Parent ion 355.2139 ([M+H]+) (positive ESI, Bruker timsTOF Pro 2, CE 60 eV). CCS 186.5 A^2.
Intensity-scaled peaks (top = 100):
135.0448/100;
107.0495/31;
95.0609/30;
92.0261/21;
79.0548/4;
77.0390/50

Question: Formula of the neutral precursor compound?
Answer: C20H26N4O2
Question: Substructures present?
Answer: amide; methoxy; secondary amine; benzene ring; piperidine; imidazole
Question: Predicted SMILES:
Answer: COc1ccc(C(=O)N(Cc2nccn2C)C2CC23CCNCC3)cc1
